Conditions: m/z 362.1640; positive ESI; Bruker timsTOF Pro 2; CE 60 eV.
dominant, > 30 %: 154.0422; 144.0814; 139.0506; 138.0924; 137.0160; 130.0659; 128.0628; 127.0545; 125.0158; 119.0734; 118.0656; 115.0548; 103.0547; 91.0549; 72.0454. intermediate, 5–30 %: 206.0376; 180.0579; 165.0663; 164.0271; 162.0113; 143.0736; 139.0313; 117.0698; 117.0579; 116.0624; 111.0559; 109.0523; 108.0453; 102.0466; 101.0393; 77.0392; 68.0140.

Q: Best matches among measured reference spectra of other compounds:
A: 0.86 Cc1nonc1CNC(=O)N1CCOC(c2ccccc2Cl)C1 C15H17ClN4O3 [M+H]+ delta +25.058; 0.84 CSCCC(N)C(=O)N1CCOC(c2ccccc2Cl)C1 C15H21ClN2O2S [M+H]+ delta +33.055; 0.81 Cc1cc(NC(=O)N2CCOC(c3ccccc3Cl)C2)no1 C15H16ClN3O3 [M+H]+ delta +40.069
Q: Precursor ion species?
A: [M+H]+
Q: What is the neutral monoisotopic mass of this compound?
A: 361.1557
Q: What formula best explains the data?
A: C19H24ClN3O2
Q: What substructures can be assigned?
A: amide; secondary amine; benzene ring; piperazine; aryl chloride
Q: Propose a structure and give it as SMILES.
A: CCC(CC)c1cc(C(=O)N2CCNC(c3ccccc3Cl)C2)on1
